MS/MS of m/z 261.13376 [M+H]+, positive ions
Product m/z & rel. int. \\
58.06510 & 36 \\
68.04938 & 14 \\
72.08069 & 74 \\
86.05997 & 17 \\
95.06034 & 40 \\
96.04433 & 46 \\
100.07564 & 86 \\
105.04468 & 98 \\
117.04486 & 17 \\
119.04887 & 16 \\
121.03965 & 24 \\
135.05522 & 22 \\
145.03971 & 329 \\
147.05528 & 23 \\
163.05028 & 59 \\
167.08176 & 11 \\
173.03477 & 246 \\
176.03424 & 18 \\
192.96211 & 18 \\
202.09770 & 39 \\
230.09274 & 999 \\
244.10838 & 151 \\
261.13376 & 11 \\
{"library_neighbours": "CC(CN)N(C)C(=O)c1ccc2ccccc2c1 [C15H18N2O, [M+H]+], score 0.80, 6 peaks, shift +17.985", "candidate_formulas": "C8H17ClN8 (+0.1 ppm), C10H20ClF3N2 (-0.9 ppm), C13H16N4O2 (-3.2 ppm); 6 CHNOPSFCl formulas within 5 ppm", "formula": "C13H16N4O2", "precursor_ion": "C13H17N4O2+", "groups": "amide; secondary amine; pyridine", "smiles": "CNC(C)CNC(=O)c1cc(-c2ccccn2)no1", "instrument": "Orbitrap ID-X", "collision_energy": "NCE 30%"}
